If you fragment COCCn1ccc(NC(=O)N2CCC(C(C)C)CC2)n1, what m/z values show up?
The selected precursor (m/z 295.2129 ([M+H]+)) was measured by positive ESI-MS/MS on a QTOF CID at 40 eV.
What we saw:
# 30-100%
128.144,136.051,168.077
# 0-5%
81.046,108.056,110.035
